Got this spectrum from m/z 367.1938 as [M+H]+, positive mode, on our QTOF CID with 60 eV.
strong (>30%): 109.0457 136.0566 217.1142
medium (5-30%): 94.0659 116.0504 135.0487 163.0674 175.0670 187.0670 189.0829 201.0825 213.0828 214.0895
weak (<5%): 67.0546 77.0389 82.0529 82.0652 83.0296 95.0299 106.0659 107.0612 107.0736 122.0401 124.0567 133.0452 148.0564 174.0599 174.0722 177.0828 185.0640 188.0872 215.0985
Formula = C21H23FN4O
Smiles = CC1CC(C#N)(C(=O)N2CC(C)(C)C2c2nccn2-c2ccc(F)cc2)C1
